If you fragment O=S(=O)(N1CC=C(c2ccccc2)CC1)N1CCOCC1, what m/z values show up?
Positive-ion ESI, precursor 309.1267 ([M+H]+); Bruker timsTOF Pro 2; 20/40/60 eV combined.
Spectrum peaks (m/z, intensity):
- +++ (over 30%): 84.045 [C4H6NO+]	179.049
- ++ (5 to 30%): 86.061 [C4H8NO+]	128.062 [C10H8+]	129.069 [C10H9+]	131.086 [C10H11+]	143.086 [C11H11+]	150.023 [C4H8NO3S+]	158.097 [C11H12N+]
- + (up to 5%): 91.055	93.996 [CH4NO2S+]	115.054 [C9H7+]	127.055 [C10H7+]	309.127 [C15H21N2O3S+]
